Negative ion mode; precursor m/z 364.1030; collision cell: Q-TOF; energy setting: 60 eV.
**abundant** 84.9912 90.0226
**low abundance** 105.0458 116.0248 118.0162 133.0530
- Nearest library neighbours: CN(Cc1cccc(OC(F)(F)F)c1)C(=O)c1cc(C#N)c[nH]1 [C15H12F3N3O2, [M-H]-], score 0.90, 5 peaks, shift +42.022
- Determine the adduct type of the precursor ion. [M-H]-
- Chemical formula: C16H14F3N5O2
- Major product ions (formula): 84.9912 CF3O-
- Suggested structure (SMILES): CC(NC(=O)c1cnc2c(c1)nnn2C)c1ccc(OC(F)(F)F)cc1
